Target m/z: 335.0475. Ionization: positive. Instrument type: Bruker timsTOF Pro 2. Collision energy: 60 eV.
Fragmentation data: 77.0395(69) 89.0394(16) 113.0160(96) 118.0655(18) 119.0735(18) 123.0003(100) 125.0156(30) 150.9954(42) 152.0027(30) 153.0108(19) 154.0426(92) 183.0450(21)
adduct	[M+H]+
precursor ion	C12H16ClN2O5S+
diagnostic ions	125.0156 = chlorobenzyl, 77.0395 = phenyl
formula	C12H15ClN2O5S
smiles	CNC(=O)c1cc(Cl)c(C)c(S(=O)(=O)NCCC(=O)O)c1
